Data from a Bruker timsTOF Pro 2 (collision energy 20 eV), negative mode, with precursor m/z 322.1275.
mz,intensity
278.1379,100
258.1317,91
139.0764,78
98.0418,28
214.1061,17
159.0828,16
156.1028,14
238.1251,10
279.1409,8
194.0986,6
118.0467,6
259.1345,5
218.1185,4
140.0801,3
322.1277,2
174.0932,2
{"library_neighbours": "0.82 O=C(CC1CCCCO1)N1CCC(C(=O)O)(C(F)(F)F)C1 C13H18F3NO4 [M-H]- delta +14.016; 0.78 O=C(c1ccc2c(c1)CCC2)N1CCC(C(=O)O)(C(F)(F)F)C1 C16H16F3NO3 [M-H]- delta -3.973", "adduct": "[M-H]-", "neutral_mass": "323.1344", "formula": "C14H20F3NO4", "fragments": "278.1379 C13H19F3NO2-, 258.1317 C13H18F2NO2-, 238.1251 C13H17FNO2-, 218.1185 C13H16NO2-, 156.1028 C8H14NO2-, 139.0764 C8H11O2-, 118.0467 C5H6F2N-", "name": "3-(trifluoromethyl)-1-(2,4,5-trimethyloxolane-3-carbonyl)pyrrolidine-3-carboxylic acid", "smiles": "CC1OC(C)C(C(=O)N2CCC(C(=O)O)(C(F)(F)F)C2)C1C"}
